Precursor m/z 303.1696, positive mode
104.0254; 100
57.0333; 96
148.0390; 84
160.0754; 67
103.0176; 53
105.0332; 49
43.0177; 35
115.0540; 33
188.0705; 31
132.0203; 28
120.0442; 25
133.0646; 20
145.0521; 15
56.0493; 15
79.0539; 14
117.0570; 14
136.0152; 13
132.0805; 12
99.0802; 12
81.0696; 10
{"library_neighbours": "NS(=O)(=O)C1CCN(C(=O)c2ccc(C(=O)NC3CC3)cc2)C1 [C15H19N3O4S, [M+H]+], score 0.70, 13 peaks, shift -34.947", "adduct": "[M+H]+", "candidate_formulas": "C14H26ClF3O (-0.3 ppm), C11H23N6O2P (+1.0 ppm), C17H22N2O3 (-2.4 ppm), C9H24ClFN6O2 (-3.3 ppm), C10H22N8OS (-4.6 ppm); 12 CHNOPSFCl formulas within 5 ppm", "formula": "C17H22N2O3", "fragments": "148.0390 C8H6NO2+; 104.0254 C7H4O+; 57.0333 C3H5O+", "diagnostic_ions": "105.0332 = benzoyl", "name": "N1-cyclopropyl-N4-(3-methyloxan-3-yl)benzene-1,4-dicarboxamide", "smiles": "CC1(NC(=O)c2ccc(C(=O)NC3CC3)cc2)CCCOC1", "instrument": "Orbitrap ID-X", "collision_energy": "NCE 60"}
